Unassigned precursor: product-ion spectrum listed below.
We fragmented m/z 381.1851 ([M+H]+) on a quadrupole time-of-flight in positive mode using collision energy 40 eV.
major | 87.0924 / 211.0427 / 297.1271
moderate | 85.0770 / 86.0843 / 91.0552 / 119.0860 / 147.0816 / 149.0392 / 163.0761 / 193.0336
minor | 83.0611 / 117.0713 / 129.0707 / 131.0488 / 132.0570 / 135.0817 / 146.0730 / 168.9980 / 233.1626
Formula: C19H28N2O4S
Smiles: CC1(C)Cc2cccc(S(=O)(=O)N3CCN(C(=O)C(C)(C)C)CC3)c2O1
